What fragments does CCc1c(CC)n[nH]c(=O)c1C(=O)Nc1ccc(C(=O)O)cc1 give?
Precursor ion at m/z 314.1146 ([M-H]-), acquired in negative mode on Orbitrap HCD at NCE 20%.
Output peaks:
{"MZ": [136.0397, 151.0870, 162.0189, 314.1139], "height": [18, 3, 4, 100], "ann": ["C7H6NO2-", "C8H11N2O-", "C8H4NO3-", "C16H16N3O4-"]}
